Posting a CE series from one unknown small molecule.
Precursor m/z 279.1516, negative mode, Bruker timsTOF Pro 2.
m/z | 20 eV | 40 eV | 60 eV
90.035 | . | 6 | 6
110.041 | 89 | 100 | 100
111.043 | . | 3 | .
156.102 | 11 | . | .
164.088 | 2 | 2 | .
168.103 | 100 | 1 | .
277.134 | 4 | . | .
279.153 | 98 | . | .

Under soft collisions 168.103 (C9H14NO2-) leads; under hard collisions 110.041 (C6H5FN-) leads.
Adduct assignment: [M-H]-. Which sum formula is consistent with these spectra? C15H21FN2O2. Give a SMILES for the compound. Fc1ccccc1N1CCC(C(=O)NC(C)(C)CO)C1.
